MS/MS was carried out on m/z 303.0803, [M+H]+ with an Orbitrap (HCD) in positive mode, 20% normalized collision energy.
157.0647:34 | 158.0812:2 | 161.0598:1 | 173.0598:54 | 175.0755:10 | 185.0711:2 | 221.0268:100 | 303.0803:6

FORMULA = C15H14N2O3S
SMILES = COc1ccc(S(=O)(=O)n2cnc(C)c2)c2ccccc12
